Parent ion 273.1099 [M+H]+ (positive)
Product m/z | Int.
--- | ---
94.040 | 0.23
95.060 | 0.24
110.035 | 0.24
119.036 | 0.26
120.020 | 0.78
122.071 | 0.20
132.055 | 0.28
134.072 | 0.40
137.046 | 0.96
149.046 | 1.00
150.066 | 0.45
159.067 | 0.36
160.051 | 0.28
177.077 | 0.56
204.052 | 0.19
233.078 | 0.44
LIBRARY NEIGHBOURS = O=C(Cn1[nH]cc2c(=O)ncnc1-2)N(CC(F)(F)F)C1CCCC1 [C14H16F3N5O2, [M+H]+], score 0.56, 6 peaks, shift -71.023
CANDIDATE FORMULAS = C9H21O7P (+0.5 ppm), C12H12N6O2 (+1.7 ppm), C8H18ClFN4O3 (-9.3 ppm); 31 CHNOPSFCl formulas within 10 ppm
FORMULA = C12H12N6O2
FRAGMENTS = 149.046 C6H5N4O+, 137.046 C5H5N4O+, 120.020 C5H2N3O+
RDBE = 10
GROUPS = pyrazole, pyrimidine
SMILES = Cc1nc(Cn2cnc3c(cnn3C3CC3)c2=O)no1
INSTRUMENT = Bruker timsTOF Pro 2
COLLISION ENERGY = 40 eV
CCS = 163.5
